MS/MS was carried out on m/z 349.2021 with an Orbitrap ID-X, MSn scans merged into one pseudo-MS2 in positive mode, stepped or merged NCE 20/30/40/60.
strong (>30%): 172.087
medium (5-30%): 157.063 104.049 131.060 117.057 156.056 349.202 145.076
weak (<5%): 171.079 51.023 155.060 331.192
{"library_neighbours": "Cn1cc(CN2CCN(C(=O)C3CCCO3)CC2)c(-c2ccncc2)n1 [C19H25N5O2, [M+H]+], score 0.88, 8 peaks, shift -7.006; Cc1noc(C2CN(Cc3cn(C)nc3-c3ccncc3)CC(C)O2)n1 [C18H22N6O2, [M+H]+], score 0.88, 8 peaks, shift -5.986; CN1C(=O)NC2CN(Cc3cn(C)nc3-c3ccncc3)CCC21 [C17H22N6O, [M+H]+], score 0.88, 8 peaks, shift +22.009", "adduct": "[M+H]+", "candidate_formulas": "C13H25F5N4O (-0.1 ppm), C21H24N4O (-0.5 ppm), C16H24F4N4 (+3.2 ppm); 17 CHNOPSFCl formulas within 5 ppm", "formula": "C21H24N4O", "smiles": "Cn1cc(CNCC2(O)CCCc3ccccc32)c(-c2ccncc2)n1"}
